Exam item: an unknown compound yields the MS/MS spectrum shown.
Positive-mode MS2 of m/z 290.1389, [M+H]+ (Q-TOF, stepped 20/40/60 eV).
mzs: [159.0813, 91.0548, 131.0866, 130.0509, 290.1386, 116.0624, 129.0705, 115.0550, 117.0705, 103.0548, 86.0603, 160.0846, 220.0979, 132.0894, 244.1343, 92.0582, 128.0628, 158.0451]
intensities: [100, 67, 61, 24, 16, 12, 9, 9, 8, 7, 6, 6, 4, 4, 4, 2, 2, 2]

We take [M+H]+, so the intact neutral weighs 290.1389 - 1.0073 = 289.1316 Da.
Formula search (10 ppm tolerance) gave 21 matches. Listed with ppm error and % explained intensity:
C7H21FN5O4P +0.4 ppm, 67%
C16H19NO4 +0.7 ppm, 96%
C10H20N5O3P +4.3 ppm, 91%
C9H16FN7O3 +6.1 ppm, 76%
C14H16FN5O -7.8 ppm, 86%
Highest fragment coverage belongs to C16H19NO4, which deviates by +0.7 ppm and has RDBE 8.
Main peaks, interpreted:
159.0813 C11H11O+, loss of C5H9NO3
131.0866 C10H11+, loss of C6H9NO4
130.0509 C5H8NO3+, loss of C11H12O
129.0705 C10H9+, loss of C6H11NO4
116.0624 C9H8+, loss of C7H12NO4
115.0550 C9H7+, loss of C7H13NO4
91.0548 C7H7+, loss of C9H13NO4; benzyl/tropylium
Substructure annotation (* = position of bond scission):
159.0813 *C(=O)C1(Cc2ccccc2)CC1
131.0866 *C1(Cc2ccccc2)CC1
130.0509 *N1CCOC(C(=O)O)C1
129.0705 *C1(Cc2ccccc2)CC1
Record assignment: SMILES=O=C(O)C1CN(C(=O)C2(Cc3ccccc3)CC2)CCO1; formula=C16H19NO4
